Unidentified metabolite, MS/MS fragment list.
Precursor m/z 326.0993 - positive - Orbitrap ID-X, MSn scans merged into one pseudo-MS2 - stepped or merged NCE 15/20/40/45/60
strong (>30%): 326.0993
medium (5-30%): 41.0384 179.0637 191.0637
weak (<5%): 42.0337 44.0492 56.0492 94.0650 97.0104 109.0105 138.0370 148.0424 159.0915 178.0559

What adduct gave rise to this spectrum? [M+H]+
Q: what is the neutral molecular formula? C14H19N3O2S2
What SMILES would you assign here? Cc1nn(CCNS(=O)(=O)C2CC2)c(C)c1-c1cccs1
